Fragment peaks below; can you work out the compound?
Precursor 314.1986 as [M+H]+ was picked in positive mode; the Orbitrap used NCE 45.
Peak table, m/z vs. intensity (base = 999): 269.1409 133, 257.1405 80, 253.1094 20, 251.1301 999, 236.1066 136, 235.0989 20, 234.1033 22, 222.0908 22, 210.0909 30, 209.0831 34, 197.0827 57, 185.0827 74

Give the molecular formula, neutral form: C17H23N5O
What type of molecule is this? Organoheterocyclic compounds > Quinolines and derivatives > Imidazoquinolines
Candidate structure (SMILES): C(n1c(CNCC)nc2c(N)nc3ccccc3c21)C(C)(C)O
Proper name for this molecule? Gardiquimod
